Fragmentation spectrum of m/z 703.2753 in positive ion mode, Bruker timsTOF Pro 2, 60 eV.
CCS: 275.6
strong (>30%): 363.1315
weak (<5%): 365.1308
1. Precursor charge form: [2M+Na]+
2. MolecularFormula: C19H20N2O4
3. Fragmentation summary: 363.1315 C19H20N2NaO4+
